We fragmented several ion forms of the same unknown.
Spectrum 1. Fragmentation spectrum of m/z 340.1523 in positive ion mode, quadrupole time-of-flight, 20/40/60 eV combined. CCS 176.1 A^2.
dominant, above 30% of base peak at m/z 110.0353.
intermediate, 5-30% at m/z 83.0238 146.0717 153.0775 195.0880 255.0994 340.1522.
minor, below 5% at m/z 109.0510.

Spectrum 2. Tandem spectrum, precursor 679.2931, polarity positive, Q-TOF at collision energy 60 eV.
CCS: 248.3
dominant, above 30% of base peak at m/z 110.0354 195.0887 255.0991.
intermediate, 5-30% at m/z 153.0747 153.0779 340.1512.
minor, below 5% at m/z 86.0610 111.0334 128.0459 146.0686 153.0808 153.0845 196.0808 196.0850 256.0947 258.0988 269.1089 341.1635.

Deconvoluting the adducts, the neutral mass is 339.1450 from 340.1523 as [M+H]+, 339.1429 from 679.2931 as [2M+H]+.
Formula: C16H17N7O2
Fragments: from the [M+H]+ precursor, 195.0880 C8H11N4O2+, 153.0775 C6H9N4O+, 146.0717 C8H8N3+, 110.0353 C4H4N3O+
Smiles: Cn1cnc(C(=O)N2CCOCC2c2ncnn2-c2ccccc2)n1
Name: 4-(1-methyl-1H-1,2,4-triazole-3-carbonyl)-3-(1-phenyl-1H-1,2,4-triazol-5-yl)morpholine
